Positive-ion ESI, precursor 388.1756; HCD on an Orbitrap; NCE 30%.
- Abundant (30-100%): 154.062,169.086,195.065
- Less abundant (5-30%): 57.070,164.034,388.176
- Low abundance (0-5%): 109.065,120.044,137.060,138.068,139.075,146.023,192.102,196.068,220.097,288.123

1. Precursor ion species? [M+H]+
2. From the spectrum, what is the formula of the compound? C21H25NO6
3. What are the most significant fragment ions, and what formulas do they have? 195.065 C10H11O4+, 169.086 C9H13O3+, 164.034 C8H6NO3+, 154.062 C8H10O3+, 138.068 C8H10O2+, 137.060 C8H9O2+, 109.065 C7H9O+, 57.070 C4H9+
4. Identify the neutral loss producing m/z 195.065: C11H15NO2
5. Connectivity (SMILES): COc1cc(C(=O)Nc2ccc(C(=O)OCC(C)C)cc2)cc(OC)c1OC
